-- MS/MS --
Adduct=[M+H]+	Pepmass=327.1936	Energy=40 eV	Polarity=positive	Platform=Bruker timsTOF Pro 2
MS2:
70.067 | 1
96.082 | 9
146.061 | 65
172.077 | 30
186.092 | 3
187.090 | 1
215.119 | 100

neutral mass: 326.1855
precursor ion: C17H23N6O+
fragments: 215.119 C13H15N2O+, 172.077 C11H10NO+, 146.061 C9H8NO+, 96.082 C6H10N+
formula: C17H22N6O
rdbe: 10
groups: tertiary amine; benzene ring; piperidine
smiles: CCCn1nnnc1CN1CCCC(c2nc3ccccc3o2)C1
